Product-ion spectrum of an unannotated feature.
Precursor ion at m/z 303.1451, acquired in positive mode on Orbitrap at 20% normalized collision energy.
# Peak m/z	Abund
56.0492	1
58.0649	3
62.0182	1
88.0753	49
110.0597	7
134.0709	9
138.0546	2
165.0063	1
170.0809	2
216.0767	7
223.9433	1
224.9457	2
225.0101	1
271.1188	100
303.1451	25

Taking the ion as [M+H]+, the neutral mass is 303.1451 - 1.0073 = 302.1378 Da.
5 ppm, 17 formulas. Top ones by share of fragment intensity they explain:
C15H18N4O3 -0.2 ppm, 96%
C10H19ClN8O +2.6 ppm, 96%
C9H19N8O2P +3.2 ppm, 95%
Rather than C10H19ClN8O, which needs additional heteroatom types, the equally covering C15H18N4O3 is selected (-0.2 ppm, RDBE 9).
Consistent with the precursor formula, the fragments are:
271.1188 C14H15N4O2+, loss of methanol (CH4O)
216.0767 C11H10N3O2+, loss of C4H9NO
134.0709 C7H8N3+, loss of C8H11NO3
110.0597 C6H8NO+, loss of C9H11N3O2
88.0753 C4H10NO+, loss of C11H9N3O2
Annotation: COCCN1CC(C(=O)Nc2ccc3[nH]ncc3c2)CC1=O, C15H18N4O3
